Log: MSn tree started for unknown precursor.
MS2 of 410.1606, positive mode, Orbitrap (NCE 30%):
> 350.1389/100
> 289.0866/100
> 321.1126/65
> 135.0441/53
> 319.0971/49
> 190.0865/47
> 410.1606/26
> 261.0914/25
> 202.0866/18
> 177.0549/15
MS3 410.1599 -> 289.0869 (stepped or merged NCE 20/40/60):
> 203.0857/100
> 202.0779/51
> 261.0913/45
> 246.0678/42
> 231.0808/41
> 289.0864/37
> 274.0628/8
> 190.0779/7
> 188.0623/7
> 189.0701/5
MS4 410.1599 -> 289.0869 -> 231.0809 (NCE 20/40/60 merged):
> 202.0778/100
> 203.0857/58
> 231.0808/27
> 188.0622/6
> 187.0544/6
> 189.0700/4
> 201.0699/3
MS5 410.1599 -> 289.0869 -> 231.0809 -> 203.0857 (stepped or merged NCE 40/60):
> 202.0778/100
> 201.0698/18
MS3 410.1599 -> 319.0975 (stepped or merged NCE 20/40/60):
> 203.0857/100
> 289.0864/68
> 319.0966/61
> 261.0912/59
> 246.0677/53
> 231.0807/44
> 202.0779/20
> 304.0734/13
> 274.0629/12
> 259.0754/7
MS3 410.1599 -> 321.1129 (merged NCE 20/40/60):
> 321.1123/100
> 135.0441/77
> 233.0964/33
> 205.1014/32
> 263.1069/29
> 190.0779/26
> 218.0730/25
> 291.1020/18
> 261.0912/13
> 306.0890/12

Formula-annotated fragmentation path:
C23H24NO6+ -(C4H11NO3)-> C19H13O3+ -(C2H2O2)-> C17H11O+ -(CO)-> C16H11+
C23H24NO6+ -(C3H9NO2)-> C20H15O4+
C23H24NO6+ -(C3H7NO2)-> C20H17O4+
1. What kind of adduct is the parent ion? [M+H]+
2. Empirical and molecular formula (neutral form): C23H23NO6
3. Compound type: Alkaloids and derivatives > Benzophenanthridine alkaloids > Hexahydrobenzophenanthridine alkaloids
4. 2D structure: CC(=O)OC1Cc2cc3c(cc2C2N(C)Cc4c(ccc5c4OCO5)C12C)OCO3
5. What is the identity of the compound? Acetylcorynoline
6. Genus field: Corydalis
